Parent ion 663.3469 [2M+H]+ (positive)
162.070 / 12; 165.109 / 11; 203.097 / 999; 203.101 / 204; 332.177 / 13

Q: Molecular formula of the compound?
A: C18H22FN3O2
Q: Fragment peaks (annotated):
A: 203.097 C12H12FN2+
Q: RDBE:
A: 9
Q: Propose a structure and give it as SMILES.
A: Cc1cnn(-c2ccc(C(C)NC(=O)C3CCOCC3)cc2F)c1
Q: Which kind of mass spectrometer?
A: Bruker timsTOF Pro 2
Q: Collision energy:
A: 60 eV
Q: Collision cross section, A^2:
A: 254.1
